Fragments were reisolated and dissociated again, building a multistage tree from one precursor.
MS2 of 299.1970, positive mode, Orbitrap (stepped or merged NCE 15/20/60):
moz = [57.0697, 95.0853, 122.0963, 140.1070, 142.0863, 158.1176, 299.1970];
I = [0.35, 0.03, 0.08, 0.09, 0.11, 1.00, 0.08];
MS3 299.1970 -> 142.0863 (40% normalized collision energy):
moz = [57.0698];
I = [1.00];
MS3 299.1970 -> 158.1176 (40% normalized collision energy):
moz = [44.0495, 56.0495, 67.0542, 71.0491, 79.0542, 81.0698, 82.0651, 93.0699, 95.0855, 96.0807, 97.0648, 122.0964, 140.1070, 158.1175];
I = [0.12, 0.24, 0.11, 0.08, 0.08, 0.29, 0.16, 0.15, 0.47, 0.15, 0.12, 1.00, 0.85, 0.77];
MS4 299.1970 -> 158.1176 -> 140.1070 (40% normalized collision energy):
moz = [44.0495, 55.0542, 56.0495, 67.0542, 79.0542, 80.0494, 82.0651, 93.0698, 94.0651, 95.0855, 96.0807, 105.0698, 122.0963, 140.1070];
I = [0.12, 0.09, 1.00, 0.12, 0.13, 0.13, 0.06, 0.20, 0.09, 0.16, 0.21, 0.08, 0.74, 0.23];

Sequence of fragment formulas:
C15H27N2O4+ -(C8H15NO2)-> C7H12NO2+
C15H27N2O4+ -(C7H11NO2)-> C8H16NO2+ -(H2O)-> C8H14NO+
Note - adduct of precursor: [M+H]+. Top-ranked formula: C15H26N2O4. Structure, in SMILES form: CC(C)(C)C(=O)NCC(=O)N1CCC(CCC(=O)O)CC1.
